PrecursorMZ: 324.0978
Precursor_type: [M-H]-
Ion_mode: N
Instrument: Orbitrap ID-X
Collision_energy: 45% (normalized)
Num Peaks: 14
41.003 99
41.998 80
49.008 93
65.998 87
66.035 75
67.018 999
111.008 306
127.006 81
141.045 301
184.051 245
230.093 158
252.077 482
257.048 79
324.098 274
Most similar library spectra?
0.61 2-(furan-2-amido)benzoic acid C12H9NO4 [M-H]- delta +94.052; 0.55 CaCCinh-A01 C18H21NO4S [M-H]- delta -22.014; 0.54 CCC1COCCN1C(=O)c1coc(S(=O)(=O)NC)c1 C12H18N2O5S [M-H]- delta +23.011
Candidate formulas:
C18H16FN3S (+0.6 ppm), C8H14F3N9S (+1.8 ppm), C11H20ClN3O6 (+3.1 ppm), C17H15N3O4 (-3.6 ppm), C7H19ClF3N7S (-3.8 ppm); 27 CHNOPSFCl formulas within 5 ppm
Predicted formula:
C17H15N3O4
Give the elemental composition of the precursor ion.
C17H14N3O4-
Assigned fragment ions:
252.077 C14H10N3O2-, 230.093 C12H12N3O2-, 184.051 C10H6N3O-, 141.045 C9H5N2-, 67.018 C4H3O-
Any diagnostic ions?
41.998 = cyanate
Structure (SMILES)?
CCOC(=O)c1cnn(-c2ccccc2)c1NC(=O)c1ccco1
